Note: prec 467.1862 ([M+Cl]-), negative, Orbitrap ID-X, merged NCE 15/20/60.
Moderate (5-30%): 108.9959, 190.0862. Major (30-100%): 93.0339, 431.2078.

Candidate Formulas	C18H34F2O9 (-0.7 ppm), C16H37ClN4O5S (-1.2 ppm), C25H28N4O3 (+1.5 ppm), C25H36O2S2 (+2.6 ppm), C17H32N6O5S (+3.0 ppm); 64 CHNOPSFCl formulas within 5 ppm
Formula	C25H28N4O3
Fragments	431.2078 C25H27N4O3-
Smiles	N(C(=O)c1ccccc1OC)C1CCN(C(=O)c2cc(-c3ccc(C)cc3C)n[nH]2)CC1
